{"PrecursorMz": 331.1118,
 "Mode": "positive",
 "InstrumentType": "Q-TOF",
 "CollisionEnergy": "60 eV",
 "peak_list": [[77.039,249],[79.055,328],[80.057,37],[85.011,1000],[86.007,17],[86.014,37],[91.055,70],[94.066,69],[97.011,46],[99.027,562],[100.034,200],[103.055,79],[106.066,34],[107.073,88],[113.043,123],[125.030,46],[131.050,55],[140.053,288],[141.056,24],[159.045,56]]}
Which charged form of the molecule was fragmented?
[M+H]+
Exact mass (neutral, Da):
330.1038
Which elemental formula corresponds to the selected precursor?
C17H19N2O3S+
Write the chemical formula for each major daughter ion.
159.045 C10H7O2+; 140.053 C7H10NS+; 131.050 C9H7O+; 125.030 C6H7NS+; 103.055 C8H7+; 97.011 C5H5S+; 91.055 C7H7+; 77.039 C6H5+
The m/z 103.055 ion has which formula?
C8H7+
How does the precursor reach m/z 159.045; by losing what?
C7H12N2OS
Write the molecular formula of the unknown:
C17H18N2O3S
Hydrogen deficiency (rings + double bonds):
10
Structure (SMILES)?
C(=O)(NCc1nc(C(C)C)cs1)c1oc2ccccc2c1CO
